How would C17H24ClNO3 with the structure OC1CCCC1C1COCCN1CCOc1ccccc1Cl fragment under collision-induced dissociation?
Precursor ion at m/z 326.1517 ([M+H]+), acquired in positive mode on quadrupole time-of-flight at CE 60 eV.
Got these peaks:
- ++ 5–30 %: 120.058, 112.076, 111.000, 86.060, 85.053, 84.081
- +++ > 30 %: 91.055, 77.039
